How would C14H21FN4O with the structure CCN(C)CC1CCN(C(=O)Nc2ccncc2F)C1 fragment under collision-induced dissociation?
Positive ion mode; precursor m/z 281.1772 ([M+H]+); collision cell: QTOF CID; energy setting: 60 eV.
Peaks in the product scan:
139.0313 100 C6H4FN2O+
72.0819 47 C4H10N+
84.0818 32 C5H10N+
91.0302 22
119.0258 9 C6H3N2O+
96.0252 7 C5H3FN+
82.0656 6 C5H8N+
69.0590 3 C4H7N+
76.0182 2 C5H2N+
137.0143 2 C6H2FN2O+
84.0253 2
CCS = 162.6
